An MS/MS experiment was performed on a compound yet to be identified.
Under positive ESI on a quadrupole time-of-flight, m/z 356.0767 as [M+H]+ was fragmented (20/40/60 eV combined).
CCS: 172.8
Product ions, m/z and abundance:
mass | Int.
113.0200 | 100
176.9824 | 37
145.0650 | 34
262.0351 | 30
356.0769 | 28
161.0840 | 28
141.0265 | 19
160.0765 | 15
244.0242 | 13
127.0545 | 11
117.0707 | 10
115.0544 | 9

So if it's [M+H]+, the molecule itself is 356.0767 - 1.0073 = 355.0694 Da.
Elemental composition C16H15F2NO4S (+1.2 ppm, RDBE 9), picked from 110 formulas within 10 ppm.
Main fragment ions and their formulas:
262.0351 C10H10F2NO3S+, loss of C6H6O
176.9824 C6H3F2O2S+, loss of C10H13NO2
161.0840 C10H11NO+, loss of C6H5F2O3S
145.0650 C10H9O+, loss of C6H7F2NO3S
113.0200 C6H3F2+, loss of C10H13NO4S
Structure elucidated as O=S(=O)(c1ccc(F)c(F)c1)N1CC(O)C(Oc2ccccc2)C1; its formula is C16H15F2NO4S.
